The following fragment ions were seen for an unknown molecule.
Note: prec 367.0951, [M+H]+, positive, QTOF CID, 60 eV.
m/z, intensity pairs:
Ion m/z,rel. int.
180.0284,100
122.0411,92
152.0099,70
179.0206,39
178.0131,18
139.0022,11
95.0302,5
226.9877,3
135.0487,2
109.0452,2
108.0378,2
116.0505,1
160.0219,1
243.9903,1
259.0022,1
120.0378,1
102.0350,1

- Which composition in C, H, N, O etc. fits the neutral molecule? C17H19FN2O2S2
- Identify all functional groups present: sulfonamide, benzene ring, thiazole, aryl fluoride
- Structure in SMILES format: c1cc(-c2nc(S(=O)(=O)N(C3CCCC3)C3CC3)cs2)ccc1F
- Best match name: N-cyclopentyl-N-cyclopropyl-2-(4-fluorophenyl)-1,3-thiazole-4-sulfonamide
